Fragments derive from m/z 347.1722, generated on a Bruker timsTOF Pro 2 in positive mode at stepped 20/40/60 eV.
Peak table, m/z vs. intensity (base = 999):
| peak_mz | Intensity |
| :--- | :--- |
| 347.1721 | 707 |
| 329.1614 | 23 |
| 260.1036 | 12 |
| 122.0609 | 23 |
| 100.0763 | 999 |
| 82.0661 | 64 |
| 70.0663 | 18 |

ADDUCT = [M+H]+
FORMULA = C17H22N4O4
SMILES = c1(OC)cccc(CN(C)C(=O)c2coc(CN3CCC(O)C3)n2)n1
